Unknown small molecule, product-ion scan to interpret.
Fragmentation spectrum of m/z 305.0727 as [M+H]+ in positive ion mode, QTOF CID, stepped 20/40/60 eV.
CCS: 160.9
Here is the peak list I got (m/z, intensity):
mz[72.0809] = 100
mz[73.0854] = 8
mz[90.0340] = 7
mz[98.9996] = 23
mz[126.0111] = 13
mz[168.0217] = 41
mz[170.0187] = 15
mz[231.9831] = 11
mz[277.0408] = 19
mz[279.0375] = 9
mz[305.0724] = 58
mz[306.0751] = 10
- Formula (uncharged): C12H17ClN2O3S
- Assigned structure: CCN(CC)S(=O)(=O)c1cc(NC(C)=O)ccc1Cl
